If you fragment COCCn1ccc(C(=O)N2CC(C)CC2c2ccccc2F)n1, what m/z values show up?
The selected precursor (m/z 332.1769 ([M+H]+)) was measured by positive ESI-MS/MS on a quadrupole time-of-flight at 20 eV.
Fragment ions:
153.067 583 C7H9N2O2+
163.093 266 C11H12F+
170.093 74 C7H12N3O2+
182.093 137 C8H12N3O2+
332.178 999 C18H23FN3O2+
